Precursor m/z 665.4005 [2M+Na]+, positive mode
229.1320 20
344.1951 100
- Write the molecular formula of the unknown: C17H27N3O3
- Which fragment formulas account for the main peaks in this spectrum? 344.1951 C17H27N3NaO3+; 229.1320 C12H18N2NaO+
- Key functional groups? alcohol; urea; pyridine
- Molecular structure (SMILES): C(Oc1cccnc1NC(=O)NCC(C)(C)O)C1CCCCC1
- Instrument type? Bruker timsTOF Pro 2
- CE: 40 eV
- CCS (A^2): 267.9
